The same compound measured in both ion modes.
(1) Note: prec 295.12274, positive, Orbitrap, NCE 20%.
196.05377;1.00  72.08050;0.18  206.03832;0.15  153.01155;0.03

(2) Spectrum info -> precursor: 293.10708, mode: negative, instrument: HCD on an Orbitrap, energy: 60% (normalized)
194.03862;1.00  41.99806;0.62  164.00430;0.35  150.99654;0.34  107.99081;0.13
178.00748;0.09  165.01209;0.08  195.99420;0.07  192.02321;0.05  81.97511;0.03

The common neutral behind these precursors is 294.1155 from 295.12274 as [M+H]+, 294.1144 from 293.10708 as [M-H]-.
1. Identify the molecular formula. C13H18N4O2S
2. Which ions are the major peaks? from the [M-H]- precursor, 194.03862 C8H8N3OS-; 178.00748 C7H4N3OS-; 164.00430 C7H4N2OS-; 150.99654 C6H3N2OS-; 41.99806 CNO-
3. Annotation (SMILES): NC(CCC)C(=O)N(C)Cc1nc(=O)c2sccc2[nH]1
4. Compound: 2-amino-N-methyl-N-({4-oxo-3H,4H-thieno[3,2-d]pyrimidin-2-yl}methyl)pentanamide
